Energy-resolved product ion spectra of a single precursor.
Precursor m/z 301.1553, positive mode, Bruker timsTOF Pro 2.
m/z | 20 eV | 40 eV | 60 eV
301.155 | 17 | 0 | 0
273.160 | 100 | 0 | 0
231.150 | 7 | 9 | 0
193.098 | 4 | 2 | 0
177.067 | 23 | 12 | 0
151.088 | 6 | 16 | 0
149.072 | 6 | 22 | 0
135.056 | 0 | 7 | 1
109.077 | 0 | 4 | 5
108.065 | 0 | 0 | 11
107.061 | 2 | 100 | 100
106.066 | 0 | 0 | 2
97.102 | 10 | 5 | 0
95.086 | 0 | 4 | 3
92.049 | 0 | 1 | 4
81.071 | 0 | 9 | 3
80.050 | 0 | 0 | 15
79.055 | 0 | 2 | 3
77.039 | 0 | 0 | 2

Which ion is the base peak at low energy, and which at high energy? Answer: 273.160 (C16H21N2O2+) and 107.061 (C6H7N2+), respectively.
Adduct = [M+H-H2O]+
Fragments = 273.160 C16H21N2O2+, 177.067 C9H9N2O2+, 151.088 C8H11N2O+, 149.072 C8H9N2O+, 107.061 C6H7N2+
Formula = C17H22N2O4
Smiles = O=C(C)Nc1ccc(NC(=O)CC2(C(=O)O)CCCCC2)cc1
